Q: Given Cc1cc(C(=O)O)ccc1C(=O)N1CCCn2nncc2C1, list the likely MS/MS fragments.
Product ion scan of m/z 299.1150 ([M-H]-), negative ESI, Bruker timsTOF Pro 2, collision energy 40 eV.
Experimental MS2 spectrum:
mz Intensity
255.1246 1000
131.0823 135
144.0418 84
174.0943 80
82.0386 65
